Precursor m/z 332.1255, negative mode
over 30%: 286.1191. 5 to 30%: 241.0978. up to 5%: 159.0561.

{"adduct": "[M+HCOO]-", "neutral_mass": "287.1270", "formula": "C15H17N3O3", "precursor_ion": "C16H18N3O5-", "fragments": "286.1191 C15H16N3O3-, 241.0978 C14H13N2O2-, 159.0561 C9H7N2O-", "smiles": "NC(=O)C1(O)CCN(C(=O)c2cccc3cc[nH]c23)CC1", "instrument": "Orbitrap ID-X", "collision_energy": "NCE 20"}
